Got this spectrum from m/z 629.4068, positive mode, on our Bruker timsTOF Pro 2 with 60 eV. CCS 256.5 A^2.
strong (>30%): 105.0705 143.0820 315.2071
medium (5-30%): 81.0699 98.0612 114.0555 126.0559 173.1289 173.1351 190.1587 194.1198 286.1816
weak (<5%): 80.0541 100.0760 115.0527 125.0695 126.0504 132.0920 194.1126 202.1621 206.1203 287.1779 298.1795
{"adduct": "[2M+H]+", "formula": "C19H26N2O2", "fragments": "315.2071 C19H27N2O2+, 286.1816 C18H24NO2+, 173.1351 C13H17+, 143.0820 C6H11N2O2+, 126.0559 C6H8NO2+, 114.0555 C5H8NO2+, 105.0705 C8H9+, 98.0612 C5H8NO+", "smiles": "Cc1cccc(C2(CNC(=O)C3CCC(=O)NC3)CCCC2)c1", "name": "N-{[1-(3-methylphenyl)cyclopentyl]methyl}-6-oxopiperidine-3-carboxamide"}
